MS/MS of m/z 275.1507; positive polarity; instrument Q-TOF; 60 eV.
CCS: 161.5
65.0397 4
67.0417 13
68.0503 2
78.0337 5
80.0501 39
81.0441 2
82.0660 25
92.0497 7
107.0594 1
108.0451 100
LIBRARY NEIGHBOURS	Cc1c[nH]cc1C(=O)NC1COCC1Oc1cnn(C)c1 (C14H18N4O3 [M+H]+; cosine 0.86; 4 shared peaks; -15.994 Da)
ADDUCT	[M+H]+
FORMULA	C14H18N4O2
PRECURSOR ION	C14H19N4O2+
FRAGMENTS	108.0451 C6H6NO+, 92.0497 C6H6N+, 82.0660 C5H8N+, 80.0501 C5H6N+, 78.0337 C5H4N+, 67.0417 C4H5N+, 65.0397 C5H5+
GROUPS	amide
SMILES	Cc1nc(C(C)(NC(=O)c2c[nH]cc2C)C2CC2)no1
